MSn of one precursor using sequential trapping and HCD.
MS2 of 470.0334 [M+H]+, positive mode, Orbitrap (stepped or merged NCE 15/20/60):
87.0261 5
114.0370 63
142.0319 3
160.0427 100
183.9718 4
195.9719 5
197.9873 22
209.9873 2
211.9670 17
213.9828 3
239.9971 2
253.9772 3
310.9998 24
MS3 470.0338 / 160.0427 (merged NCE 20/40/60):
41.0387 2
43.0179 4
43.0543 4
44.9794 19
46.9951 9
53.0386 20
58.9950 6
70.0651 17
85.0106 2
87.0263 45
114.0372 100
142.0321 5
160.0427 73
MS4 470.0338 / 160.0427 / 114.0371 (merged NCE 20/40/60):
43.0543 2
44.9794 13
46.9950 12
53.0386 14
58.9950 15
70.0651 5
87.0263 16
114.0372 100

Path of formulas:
C19H18Cl2N3O5S+, minus C13H8Cl2N2O3 gives C6H10NO2S+, minus CH2O2 gives C5H8NS+
Top-ranked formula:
C19H17Cl2N3O5S
What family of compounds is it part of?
Organic acids and derivatives > Carboxylic acids and derivatives > Amino acids, peptides, and analogues
Inferred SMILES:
Cc1onc(-c2c(Cl)cccc2Cl)c1C(=O)NC1C(=O)N2C1SC(C)(C)C2C(=O)O
Assigned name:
dicloxacillin
